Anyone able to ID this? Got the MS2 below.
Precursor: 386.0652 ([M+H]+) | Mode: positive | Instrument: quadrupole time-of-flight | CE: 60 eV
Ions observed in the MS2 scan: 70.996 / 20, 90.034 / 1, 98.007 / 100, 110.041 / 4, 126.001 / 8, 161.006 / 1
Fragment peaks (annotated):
126.001 C5H4NOS+; 110.041 C6H5FN+
m/z 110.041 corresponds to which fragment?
C6H5FN+
What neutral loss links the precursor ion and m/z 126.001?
C10H13FN2O3S
Anyone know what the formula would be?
C15H16FN3O4S2
Degree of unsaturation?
9
What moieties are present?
amide; sulfonamide; benzene ring; morpholine; thiazole; aryl fluoride
Compound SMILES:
O=C(Cc1cscn1)Nc1cc(S(=O)(=O)N2CCOCC2)ccc1F
